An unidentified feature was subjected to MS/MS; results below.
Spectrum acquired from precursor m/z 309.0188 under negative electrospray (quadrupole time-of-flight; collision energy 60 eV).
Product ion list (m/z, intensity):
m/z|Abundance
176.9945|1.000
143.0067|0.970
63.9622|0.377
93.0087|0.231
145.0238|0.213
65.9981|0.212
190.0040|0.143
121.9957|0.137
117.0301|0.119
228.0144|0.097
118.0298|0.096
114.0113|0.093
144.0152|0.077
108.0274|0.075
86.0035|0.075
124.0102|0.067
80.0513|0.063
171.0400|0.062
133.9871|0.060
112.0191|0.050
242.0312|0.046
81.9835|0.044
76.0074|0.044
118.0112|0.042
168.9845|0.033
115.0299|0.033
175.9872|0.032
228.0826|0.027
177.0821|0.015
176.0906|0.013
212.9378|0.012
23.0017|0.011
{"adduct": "[M-H]-", "formula": "C10H12F2N2O3S2", "smiles": "O=S1(=O)CC(CCSc2nc(O)cc(C(F)F)n2)C1"}
